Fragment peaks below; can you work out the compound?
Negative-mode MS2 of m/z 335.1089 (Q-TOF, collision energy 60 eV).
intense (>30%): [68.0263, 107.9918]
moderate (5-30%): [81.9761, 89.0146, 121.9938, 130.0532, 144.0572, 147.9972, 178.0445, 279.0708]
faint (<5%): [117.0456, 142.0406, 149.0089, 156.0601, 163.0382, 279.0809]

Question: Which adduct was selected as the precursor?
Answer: [M-H]-
Question: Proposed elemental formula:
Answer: C17H16N6S
Question: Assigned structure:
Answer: CCc1nc(NCc2cccc(-n3cncn3)c2)c2ccsc2n1
